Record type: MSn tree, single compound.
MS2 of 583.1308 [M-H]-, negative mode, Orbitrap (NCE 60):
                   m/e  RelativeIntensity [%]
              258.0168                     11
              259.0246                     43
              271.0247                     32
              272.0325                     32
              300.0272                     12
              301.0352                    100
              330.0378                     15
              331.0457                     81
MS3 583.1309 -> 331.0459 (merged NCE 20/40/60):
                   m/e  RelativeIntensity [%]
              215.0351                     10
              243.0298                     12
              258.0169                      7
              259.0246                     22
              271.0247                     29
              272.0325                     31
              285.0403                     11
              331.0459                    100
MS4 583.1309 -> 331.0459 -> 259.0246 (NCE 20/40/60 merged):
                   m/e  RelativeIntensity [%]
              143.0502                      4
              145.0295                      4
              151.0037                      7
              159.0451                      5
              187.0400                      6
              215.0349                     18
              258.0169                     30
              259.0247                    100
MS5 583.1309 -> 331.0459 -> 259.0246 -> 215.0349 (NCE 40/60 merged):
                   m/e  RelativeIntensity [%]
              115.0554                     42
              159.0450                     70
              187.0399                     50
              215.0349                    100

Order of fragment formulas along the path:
C25H27O16- -(C9H16O8)-> C16H11O8- -(C3H4O2)-> C13H7O6- -(CO2)-> C12H7O4-
Q: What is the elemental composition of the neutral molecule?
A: C25H28O16
Q: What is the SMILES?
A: OC1C(O)C(CO)OC(Oc2cc3c(=O)c4c(O)c(C5OC(CO)C(O)C(O)C5O)c(O)cc4oc3cc2O)C1O
Q: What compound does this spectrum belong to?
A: Neomangiferin
